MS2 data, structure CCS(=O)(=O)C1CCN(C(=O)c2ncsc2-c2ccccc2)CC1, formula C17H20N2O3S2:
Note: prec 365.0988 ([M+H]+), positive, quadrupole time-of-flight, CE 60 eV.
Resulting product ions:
Major (30-100%):
89.0391 / 133.0110 / 188.0171 [C10H6NOS+]
Moderate (5-30%):
116.0495 / 160.0222 [C9H6NS+] / 161.0060
Minor (0-5%):
121.0108 / 127.0422 / 144.0439
